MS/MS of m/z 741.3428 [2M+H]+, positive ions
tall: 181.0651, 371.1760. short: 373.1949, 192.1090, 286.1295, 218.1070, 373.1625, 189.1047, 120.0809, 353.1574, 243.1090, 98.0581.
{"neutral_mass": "370.1681", "formula": "C24H22N2O2", "precursor_ion": "C48H45N4O4+", "fragments": "371.1760 C24H23N2O2+, 181.0651 C13H9O+", "smiles": "c1cccc(-c2ccccc2C(=O)Nc2ccc(N3CCCC3=O)c(C)c2)c1", "instrument": "Bruker timsTOF Pro 2", "collision_energy": "60 eV", "ccs": "267.7"}
